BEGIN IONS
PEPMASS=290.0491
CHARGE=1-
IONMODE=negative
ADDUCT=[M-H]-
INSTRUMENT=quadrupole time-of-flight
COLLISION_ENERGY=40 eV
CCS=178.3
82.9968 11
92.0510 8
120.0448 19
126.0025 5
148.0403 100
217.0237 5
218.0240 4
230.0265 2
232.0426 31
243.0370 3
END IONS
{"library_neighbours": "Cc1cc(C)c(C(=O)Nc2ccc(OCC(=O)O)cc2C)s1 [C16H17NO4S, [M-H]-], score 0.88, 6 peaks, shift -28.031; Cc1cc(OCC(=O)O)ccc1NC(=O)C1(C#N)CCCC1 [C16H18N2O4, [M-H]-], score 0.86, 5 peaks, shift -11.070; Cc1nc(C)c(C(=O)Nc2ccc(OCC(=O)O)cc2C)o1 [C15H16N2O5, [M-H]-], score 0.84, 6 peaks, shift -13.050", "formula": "C14H13NO4S", "rdbe": "9", "smiles": "c1(C)cc(OCC(=O)O)ccc1NC(=O)c1cccs1"}
